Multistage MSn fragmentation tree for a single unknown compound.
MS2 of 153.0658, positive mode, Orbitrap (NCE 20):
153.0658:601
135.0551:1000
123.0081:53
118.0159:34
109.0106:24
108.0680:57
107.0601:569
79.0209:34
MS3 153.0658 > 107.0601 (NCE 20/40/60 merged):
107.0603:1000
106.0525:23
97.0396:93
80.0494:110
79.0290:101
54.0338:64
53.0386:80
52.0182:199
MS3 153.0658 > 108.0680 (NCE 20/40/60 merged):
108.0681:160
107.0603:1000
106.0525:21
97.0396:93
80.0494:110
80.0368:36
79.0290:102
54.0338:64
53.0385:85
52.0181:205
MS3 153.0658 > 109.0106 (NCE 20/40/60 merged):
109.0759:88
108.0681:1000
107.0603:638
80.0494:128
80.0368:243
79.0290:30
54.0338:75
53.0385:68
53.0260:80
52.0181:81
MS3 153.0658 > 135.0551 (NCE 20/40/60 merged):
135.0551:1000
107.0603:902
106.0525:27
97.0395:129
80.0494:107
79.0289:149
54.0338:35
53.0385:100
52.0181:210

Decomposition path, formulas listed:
C7H9N2O2+ -(CH2O2)-> C6H7N2+
C7H9N2O2+ -(CHO2)-> C6H8N2+
C7H9N2O2+ -(H2O)-> C7H7N2O+
Identify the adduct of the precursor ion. [M+H]+
Candidate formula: C7H8N2O2
Name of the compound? 3-(Pyrazin-2-yl)propanoic acid
Annotated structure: O=C(O)CCc1cnccn1
